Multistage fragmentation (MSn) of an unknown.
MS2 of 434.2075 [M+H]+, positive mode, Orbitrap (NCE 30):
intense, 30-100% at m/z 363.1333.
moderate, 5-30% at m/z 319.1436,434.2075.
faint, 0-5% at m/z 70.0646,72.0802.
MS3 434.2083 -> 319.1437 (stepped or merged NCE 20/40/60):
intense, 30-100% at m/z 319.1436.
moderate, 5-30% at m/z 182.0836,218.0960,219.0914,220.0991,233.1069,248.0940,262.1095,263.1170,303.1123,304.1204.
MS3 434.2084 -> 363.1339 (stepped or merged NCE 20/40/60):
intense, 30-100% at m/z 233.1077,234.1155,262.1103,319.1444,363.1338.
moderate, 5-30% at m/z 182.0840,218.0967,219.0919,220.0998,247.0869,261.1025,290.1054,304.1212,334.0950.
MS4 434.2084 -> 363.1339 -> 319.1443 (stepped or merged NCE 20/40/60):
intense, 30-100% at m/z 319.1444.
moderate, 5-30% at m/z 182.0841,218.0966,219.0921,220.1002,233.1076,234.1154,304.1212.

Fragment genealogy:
C25H28N3O4+ -(C5H9NO2)-> C20H19N2O2+
C25H28N3O4+ -(C4H9N)-> C21H19N2O4+ -(CO2)-> C20H19N2O2+
What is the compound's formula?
C25H27N3O4
What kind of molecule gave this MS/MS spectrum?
Alkaloids and derivatives / Camptothecins
Enter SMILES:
CCC1(O)C(=O)OCc2c1cc1n(c2=O)Cc2c-1nc1ccccc1c2CCNC(C)C
Which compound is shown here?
Belotecan
